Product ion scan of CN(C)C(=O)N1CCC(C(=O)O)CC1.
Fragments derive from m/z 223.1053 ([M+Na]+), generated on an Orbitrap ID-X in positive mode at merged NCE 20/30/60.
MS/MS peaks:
(46.0649 : 42) "C2H8N+"|(134.0577 : 16) "C6H9NNaO+"|(160.0503 : 37)|(178.0608 : 100)|(223.1052 : 81) "C9H16N2NaO3+"
